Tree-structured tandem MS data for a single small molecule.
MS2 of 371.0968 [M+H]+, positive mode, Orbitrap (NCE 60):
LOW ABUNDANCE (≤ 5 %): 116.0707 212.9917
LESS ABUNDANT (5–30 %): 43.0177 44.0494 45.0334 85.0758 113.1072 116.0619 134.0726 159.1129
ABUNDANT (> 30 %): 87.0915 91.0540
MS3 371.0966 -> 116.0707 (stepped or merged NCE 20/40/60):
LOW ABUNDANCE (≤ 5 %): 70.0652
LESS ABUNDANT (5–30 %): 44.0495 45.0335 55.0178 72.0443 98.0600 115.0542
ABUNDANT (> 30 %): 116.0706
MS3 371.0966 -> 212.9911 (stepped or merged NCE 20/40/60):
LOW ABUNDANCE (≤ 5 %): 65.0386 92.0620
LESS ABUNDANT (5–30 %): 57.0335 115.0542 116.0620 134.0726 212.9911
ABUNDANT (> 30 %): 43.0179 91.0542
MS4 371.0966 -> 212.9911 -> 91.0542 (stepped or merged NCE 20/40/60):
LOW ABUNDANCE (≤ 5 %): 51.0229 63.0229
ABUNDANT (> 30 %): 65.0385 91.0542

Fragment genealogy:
C16H24BrN2O3+ -(C11H14BrNO)-> C5H10NO2+
C16H24BrN2O3+ -(C7H14N2O2)-> C9H10BrO+
Molecular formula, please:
C16H23BrN2O3
Assigned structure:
CC(O)C(=O)N1CCN(C(C)(CO)c2ccc(Br)cc2)CC1
